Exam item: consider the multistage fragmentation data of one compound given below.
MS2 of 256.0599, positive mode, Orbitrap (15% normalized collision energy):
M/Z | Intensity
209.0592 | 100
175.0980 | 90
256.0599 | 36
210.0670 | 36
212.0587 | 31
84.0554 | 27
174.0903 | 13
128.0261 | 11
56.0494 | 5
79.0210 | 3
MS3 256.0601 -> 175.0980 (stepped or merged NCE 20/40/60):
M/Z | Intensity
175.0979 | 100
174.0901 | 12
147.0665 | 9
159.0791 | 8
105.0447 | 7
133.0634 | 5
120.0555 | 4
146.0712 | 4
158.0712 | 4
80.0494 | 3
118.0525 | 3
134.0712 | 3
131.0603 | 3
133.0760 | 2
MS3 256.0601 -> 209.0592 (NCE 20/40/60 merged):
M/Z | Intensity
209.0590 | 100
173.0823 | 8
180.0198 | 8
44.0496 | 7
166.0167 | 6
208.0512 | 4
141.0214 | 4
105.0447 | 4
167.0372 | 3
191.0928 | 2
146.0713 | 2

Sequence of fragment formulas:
C9H11ClN5O2+ -(ClNO2)-> C9H11N4+
C9H11ClN5O2+ -(HNO2)-> C9H10ClN4+
- Which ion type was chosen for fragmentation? [M+H]+
- Candidate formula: C9H10ClN5O2
- What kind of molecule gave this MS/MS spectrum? Guanidines
- Annotation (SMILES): O=[N+]([O-])NC1=NCCN1Cc1ccc(Cl)nc1
- Can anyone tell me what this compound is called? Imidacloprid
